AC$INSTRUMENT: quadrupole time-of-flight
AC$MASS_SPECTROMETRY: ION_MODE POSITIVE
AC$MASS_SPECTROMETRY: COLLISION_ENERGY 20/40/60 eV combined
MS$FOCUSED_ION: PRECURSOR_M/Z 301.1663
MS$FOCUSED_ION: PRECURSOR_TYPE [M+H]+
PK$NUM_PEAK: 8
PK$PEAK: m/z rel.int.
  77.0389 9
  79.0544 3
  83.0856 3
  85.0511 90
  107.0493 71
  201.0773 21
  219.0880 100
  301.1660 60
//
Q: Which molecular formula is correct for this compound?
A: C16H20N4O2
Q: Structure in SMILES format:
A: O=C(Cc1cccc(O)c1)Nc1ncn(C2CCCCC2)n1
